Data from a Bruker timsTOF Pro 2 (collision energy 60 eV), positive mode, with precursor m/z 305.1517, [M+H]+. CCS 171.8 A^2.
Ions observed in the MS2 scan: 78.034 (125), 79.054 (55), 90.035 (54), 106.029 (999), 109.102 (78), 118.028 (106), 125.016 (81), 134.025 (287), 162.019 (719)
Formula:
C16H20N2O4
Structural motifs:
amide; alcohol; benzene ring
Identify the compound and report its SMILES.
CC1CCC(O)(CNC(=O)c2cccc3oc(=O)[nH]c23)CC1
